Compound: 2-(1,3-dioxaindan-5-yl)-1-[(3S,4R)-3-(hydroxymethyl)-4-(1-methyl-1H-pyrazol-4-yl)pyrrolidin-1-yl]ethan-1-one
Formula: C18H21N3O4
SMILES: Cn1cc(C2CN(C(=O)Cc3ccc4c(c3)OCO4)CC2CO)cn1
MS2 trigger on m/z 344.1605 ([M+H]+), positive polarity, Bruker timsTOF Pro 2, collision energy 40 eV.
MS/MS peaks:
strong (>30%): 135.0451 153.1030
medium (5-30%): 95.0616 121.0769 135.0927 147.0925 164.1192 182.1293
weak (<5%): 77.0399 83.0614 106.0661 165.1027
Collision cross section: 186.6
